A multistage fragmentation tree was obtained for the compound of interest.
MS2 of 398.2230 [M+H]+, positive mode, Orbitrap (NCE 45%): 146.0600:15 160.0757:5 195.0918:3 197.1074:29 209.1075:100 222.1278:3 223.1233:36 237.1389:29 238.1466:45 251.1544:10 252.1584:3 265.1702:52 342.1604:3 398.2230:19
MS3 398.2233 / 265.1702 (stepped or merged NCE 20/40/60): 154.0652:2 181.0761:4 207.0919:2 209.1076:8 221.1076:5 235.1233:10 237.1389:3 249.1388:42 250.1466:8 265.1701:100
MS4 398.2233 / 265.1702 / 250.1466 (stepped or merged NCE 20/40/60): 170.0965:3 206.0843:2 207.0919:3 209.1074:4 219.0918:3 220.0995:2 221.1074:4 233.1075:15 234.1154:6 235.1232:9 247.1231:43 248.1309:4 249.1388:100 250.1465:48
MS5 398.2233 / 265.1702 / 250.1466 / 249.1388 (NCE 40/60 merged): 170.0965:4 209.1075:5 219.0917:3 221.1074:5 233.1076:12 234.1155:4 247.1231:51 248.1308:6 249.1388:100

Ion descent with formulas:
C26H28N3O+, minus C8H7NO gives C18H21N2+, minus CH3 gives C17H18N2+, minus H gives C17H17N2+
{"formula": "C26H27N3O", "smiles": "CC1(C)CCN(CCOc2ccc3[nH]ccc3c2)c2ccc(-c3cccnc3)cc21", "name": "STAT5-IN-2"}
